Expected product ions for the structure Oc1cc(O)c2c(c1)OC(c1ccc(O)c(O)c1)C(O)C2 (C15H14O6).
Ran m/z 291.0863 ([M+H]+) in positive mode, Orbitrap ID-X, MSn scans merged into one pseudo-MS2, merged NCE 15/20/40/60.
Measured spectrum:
intense at m/z 139.039 [C7H7O3+] 123.044 [C7H7O2+] 51.023.
moderate at m/z 147.044 [C9H7O2+] 91.054 [C7H7+] 119.049 [C8H7O+] 77.038 [C6H5+] 165.055 [C9H9O3+] 111.044 [C6H7O2+] 68.997 65.038 [C5H5+] 95.049 [C6H7O+] 43.018 [C2H3O+] 291.087 [C15H15O6+] 55.018 [C3H3O+].
faint at m/z 83.049 [C5H7O+].
